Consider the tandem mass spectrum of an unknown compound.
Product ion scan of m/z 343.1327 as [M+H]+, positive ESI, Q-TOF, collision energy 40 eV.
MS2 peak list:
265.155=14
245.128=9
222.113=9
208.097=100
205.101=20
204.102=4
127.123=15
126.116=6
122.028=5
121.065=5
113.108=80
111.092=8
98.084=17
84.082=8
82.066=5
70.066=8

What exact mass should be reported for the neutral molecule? 342.1249. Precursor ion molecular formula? C15H23N2O5S+. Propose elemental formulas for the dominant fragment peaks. 208.097 C11H14NO3+, 205.101 C8H17N2O2S+, 127.123 C7H15N2+, 113.108 C6H13N2+, 98.084 C5H10N2+. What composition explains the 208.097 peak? C11H14NO3+. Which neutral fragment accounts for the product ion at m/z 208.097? C4H9NO2S. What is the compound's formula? C15H22N2O5S. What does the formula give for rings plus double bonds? 6. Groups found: carboxylic acid, tertiary amine, sulfonamide, benzene ring, piperazine. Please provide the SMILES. CC1CN(CCOc2cccc(C(=O)O)c2)CCN1S(C)(=O)=O.
